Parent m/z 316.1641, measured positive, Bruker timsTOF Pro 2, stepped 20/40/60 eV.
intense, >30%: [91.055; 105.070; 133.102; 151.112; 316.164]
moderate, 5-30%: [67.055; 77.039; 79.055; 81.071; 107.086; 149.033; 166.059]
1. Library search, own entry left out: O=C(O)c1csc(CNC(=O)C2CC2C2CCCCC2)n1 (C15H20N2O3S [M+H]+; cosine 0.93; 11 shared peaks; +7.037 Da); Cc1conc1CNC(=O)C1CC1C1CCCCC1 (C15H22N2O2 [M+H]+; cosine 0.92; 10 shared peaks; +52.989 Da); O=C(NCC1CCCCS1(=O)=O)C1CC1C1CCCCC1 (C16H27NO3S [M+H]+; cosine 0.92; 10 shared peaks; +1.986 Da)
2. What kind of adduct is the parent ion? [M+H]+
3. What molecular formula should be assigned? C15H20F3N3O
4. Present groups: amide; imidazole; trifluoromethyl
5. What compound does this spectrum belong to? 2-cyclohexyl-N-{[4-(trifluoromethyl)-1H-imidazol-2-yl]methyl}cyclopropane-1-carboxamide
6. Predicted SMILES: O=C(NCc1ncc(C(F)(F)F)[nH]1)C1CC1C1CCCCC1
